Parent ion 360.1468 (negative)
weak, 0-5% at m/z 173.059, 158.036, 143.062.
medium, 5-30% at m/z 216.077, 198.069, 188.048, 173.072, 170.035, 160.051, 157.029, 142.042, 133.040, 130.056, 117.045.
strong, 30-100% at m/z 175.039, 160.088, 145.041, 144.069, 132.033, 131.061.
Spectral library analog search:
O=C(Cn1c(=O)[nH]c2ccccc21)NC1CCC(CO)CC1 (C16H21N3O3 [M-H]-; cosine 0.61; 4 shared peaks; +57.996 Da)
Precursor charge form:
[M-H]-
Elemental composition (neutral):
C20H19N5O2
Peak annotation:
175.039 C8H5N3O2-, 160.088 C9H10N3-, 145.041 C8H5N2O-, 144.069 C9H8N2-, 131.061 C8H7N2-
What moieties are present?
amide; benzene ring; imidazole
Output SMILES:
c1(C)ccc2[nH]c(CNC(=O)c3ccc4c(c3)[nH]c(=O)n4C3CC3)nc2c1
MS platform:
Bruker timsTOF Pro 2
CE:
60 eV
CCS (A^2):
202.2
